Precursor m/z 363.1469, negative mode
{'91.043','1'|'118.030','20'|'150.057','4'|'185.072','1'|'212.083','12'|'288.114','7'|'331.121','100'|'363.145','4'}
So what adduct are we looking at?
[M-H]-
What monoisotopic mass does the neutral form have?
364.1535
Possible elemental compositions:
C20H20N4O3 (+1.7 ppm), C16H24F3N2O2P (+3.9 ppm), C13H17FN10O2 (+6.0 ppm), C15H26F2N4S2 (-6.9 ppm), C17H30Cl2N2S (+9.6 ppm); 82 CHNOPSFCl formulas within 10 ppm
Assigned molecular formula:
C20H20N4O3
Determine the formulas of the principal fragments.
331.121 C19H15N4O2-; 212.083 C12H10N3O-; 118.030 C7H4NO-
Neutral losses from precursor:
CH4O (methanol) to 331.121
What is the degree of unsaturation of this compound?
13
Best-matching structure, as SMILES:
c1(-n2nc(C)cc2NC(=O)c2cccc(NC(=O)OC)c2)ccc(C)cc1
Which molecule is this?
methyl N-(3-{[3-methyl-1-(4-methylphenyl)-1H-pyrazol-5-yl]carbamoyl}phenyl)carbamate
Instrument:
Bruker timsTOF Pro 2
CE:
40 eV
CCS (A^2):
196.4
